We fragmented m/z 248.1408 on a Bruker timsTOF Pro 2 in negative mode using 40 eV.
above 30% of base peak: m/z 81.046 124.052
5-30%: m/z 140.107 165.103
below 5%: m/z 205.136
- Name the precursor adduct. [M-H]-
- Candidate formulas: C13H19N3O2 (+1.4 ppm), C10H20FN3O3 (-3.2 ppm), C8H20ClN7 (+4.8 ppm), C11H24NO3P (-5.2 ppm), C12H24ClNO2 (-5.9 ppm)
- what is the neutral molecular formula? C13H19N3O2
- Enter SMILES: Cc1cc(NC(=O)C2CCCCCC2)nc(=O)[nH]1
- Proper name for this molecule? N-(6-methyl-2-oxo-1,2-dihydropyrimidin-4-yl)cycloheptanecarboxamide
